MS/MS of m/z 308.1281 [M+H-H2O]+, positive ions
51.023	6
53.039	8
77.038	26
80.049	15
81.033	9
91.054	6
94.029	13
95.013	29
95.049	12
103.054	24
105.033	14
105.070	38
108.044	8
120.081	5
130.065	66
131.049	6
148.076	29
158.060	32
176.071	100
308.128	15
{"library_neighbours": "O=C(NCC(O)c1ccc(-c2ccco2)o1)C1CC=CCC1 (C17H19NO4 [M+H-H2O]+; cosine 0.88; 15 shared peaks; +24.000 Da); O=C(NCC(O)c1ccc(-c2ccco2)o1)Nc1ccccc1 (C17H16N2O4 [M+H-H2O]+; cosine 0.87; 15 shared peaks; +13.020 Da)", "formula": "C19H19NO4", "fragments": "176.071 C10H10NO2+, 158.060 C10H8NO+, 148.076 C9H10NO+, 130.065 C9H8N+, 105.070 C8H9+, 103.054 C8H7+, 95.013 C5H3O2+, 77.038 C6H5+", "groups": "amide, alcohol, benzene ring, furan", "smiles": "Cc1cccc(CC(=O)NCC(O)c2ccc(-c3ccco3)o2)c1", "instrument": "Orbitrap ID-X, MSn scans merged into one pseudo-MS2", "collision_energy": "stepped or merged NCE 15/20/40/60"}
